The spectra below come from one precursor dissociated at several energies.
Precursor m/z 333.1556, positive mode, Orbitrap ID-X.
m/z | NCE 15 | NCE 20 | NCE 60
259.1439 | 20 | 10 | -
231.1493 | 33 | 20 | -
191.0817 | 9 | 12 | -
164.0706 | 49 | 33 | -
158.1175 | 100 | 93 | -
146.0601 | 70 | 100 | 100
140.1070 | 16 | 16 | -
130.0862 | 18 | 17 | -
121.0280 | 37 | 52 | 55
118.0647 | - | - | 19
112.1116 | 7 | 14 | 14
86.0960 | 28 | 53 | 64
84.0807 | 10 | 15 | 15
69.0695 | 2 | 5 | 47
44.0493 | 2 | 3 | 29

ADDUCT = [M+H]+
FRAGMENTS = 158.1175 C8H16NO2+; 140.1070 C8H14NO+; 130.0862 C6H12NO2+; 121.0280 C7H5O2+; 112.1116 C7H14N+; 86.0960 C5H12N+; 84.0807 C5H10N+; 69.0695 C5H9+
FORMULA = C16H20N4O4
SMILES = CCC(C)C(NC(=O)C(C)n1nnc2ccccc2c1=O)C(=O)O
NAME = EiM07-17605
